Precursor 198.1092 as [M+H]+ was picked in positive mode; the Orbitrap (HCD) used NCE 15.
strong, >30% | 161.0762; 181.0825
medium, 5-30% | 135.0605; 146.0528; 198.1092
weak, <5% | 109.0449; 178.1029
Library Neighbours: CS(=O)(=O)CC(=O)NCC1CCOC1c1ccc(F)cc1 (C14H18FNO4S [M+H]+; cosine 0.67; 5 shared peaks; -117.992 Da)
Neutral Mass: 197.1016
Formula: C11H13F2N
Name: Mofegiline
Smiles: NCC(=CF)CCc1ccc(F)cc1
